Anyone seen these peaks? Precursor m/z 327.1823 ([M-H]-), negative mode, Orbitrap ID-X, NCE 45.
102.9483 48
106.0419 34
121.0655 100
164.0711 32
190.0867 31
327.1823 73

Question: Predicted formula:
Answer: C18H24N4O2
Question: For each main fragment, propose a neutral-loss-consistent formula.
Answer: 190.0867 C11H12NO2-, 164.0711 C9H10NO2-, 121.0655 C8H9O-
Question: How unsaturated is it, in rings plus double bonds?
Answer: 9
Question: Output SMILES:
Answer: CCc1ccc(O)c(C(=O)NC2CCN(c3nccn3C)CC2)c1
